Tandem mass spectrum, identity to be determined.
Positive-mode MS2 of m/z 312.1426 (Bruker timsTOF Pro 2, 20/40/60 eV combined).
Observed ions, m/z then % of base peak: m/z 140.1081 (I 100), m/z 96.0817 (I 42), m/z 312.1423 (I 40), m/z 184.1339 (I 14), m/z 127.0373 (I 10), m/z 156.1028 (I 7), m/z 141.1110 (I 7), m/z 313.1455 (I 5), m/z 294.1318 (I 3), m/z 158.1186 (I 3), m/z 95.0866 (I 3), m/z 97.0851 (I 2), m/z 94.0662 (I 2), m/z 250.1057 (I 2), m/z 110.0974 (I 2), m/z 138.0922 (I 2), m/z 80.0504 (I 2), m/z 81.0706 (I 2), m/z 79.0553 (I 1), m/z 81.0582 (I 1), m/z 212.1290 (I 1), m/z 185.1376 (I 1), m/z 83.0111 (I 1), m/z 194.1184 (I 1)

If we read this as [M+H]+, the neutral should be 312.1426 - 1.0073 = 311.1353 Da.
27 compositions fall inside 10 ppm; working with C13H20F3NO4 (+2.8 ppm; RDBE 3).
Annotated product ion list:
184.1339 C10H18NO2+, loss of C3H3F3O2
156.1028 C8H14NO2+, loss of C5H7F3O2
140.1081 C8H14NO+, loss of C5H7F3O3
127.0373 C4H6F3O+, loss of C9H15NO3
96.0817 C6H10N+, loss of C7H11F3O4
Each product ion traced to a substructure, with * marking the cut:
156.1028 *N1CCCC(CCC(=O)O)C1
127.0373 *C(C)OCC(F)(F)F
96.0817 *CC1CCCN(*)C1
Note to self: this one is CC(OCC(F)(F)F)C(=O)N1CCCC(CCC(=O)O)C1, C13H20F3NO4.
